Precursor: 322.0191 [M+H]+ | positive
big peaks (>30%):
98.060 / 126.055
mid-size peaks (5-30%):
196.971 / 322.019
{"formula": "C13H12BrN3O2", "fragments": "196.971 C7H6BrN2+, 98.060 C5H8NO+", "smiles": "CN1CC(c2nc(-c3ccccc3Br)no2)CC1=O", "instrument": "Bruker timsTOF Pro 2", "collision_energy": "20 eV", "ccs": "166.5"}
